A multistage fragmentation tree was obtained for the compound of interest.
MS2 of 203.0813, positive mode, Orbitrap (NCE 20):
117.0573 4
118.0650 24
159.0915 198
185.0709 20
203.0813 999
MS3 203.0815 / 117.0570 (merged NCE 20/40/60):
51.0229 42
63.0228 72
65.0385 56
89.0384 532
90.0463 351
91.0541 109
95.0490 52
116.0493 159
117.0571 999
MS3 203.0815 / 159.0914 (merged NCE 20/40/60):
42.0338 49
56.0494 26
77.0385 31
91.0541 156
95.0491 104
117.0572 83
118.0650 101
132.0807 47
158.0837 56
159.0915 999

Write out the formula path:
C11H11N2O2+, minus CO2 gives C10H11N2+
1. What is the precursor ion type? [M+H]+
2. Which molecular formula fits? C11H10N2O2
3. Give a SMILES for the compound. c1c(-c2ccccc2)nn(C)c1C(=O)O
